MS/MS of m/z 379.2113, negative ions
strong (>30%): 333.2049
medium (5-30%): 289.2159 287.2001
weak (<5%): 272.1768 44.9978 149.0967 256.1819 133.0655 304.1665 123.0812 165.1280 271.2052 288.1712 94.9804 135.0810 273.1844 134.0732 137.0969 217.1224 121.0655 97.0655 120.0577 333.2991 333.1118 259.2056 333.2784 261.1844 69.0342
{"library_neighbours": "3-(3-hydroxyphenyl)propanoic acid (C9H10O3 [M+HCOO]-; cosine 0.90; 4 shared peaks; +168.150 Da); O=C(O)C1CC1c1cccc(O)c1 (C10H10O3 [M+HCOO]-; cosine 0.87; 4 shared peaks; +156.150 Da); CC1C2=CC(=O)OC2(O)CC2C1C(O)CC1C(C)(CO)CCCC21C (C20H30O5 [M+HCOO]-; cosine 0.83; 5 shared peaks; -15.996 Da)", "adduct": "[M+HCOO]-", "formula": "C20H30O4", "rdbe": "6", "groups": "lactone, alcohol", "smiles": "CC1C2=CC(=O)OC2(O)CC2C1CCC1C(C)(C)CCC(O)C21C", "instrument": "Orbitrap ID-X", "collision_energy": "stepped or merged NCE 15/20/60"}
